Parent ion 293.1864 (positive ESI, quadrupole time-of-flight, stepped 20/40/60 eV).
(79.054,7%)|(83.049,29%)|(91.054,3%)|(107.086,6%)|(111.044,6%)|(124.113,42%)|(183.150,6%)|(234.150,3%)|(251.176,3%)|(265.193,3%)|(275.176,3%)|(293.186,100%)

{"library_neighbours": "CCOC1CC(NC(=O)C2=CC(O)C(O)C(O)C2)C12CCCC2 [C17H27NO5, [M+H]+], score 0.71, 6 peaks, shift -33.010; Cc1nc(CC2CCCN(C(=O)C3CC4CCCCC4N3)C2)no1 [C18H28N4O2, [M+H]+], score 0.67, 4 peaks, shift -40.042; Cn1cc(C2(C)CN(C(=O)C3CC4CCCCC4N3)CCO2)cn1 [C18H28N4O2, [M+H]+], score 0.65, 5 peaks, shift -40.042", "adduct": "[M+H]+", "candidate_formulas": "C16H24N2O3 (+1.5 ppm), C10H25N6O2P (+5.0 ppm), C9H21FN8O2 (+6.8 ppm), C14H23F3N2O (+9.8 ppm); 13 CHNOPSFCl formulas within 10 ppm", "formula": "C16H24N2O3", "fragments": "265.193 C15H25N2O2+, 234.150 C14H20NO2+, 183.150 C10H19N2O+, 124.113 C8H14N+, 111.044 C6H7O2+, 107.086 C8H11+, 83.049 C5H7O+, 79.054 C6H7+", "neutral_losses": "CO (carbon monoxide) to 265.193", "smiles": "CC(=O)NCC1CC2CCC(C1)N2C(=O)C12CC(CO1)C2"}
